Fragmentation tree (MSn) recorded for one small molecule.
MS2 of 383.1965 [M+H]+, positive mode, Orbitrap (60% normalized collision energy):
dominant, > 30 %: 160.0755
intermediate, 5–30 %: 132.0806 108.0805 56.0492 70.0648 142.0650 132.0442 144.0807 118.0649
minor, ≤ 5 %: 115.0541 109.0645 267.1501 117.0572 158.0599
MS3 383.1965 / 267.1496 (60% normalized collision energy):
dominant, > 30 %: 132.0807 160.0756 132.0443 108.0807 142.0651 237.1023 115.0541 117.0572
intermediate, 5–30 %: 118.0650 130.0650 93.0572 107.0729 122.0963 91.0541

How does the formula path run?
C22H27N2O4+, minus C5H8O3 gives C17H19N2O+
Q: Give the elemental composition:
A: C22H26N2O4
Q: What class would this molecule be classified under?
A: Indolizidines
Q: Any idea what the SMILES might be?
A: C12(CCN3CC(C=C)C(C(=COC)C(=O)OC)CC31)C(=O)Nc1ccccc12
